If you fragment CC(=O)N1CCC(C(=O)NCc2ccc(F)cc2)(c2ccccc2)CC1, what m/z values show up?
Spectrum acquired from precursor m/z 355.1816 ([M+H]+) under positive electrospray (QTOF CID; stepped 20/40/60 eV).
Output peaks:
109.046	20%
128.063	7%
131.086	6%
143.086	13%
160.113	13%
202.124	100%
245.129	3%
355.182	41%
